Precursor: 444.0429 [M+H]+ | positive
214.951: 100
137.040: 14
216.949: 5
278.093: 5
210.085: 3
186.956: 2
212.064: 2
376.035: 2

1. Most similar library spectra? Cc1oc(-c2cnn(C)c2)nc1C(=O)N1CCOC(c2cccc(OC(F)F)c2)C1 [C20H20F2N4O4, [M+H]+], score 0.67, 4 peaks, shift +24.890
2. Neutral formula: C19H17BrF3NO3
3. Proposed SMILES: Cc1ccc(F)c(C(=O)N2CCOC(c3cccc(OC(F)F)c3)C2)c1Br
4. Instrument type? Bruker timsTOF Pro 2
5. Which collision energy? 40 eV
6. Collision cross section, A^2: 189.0
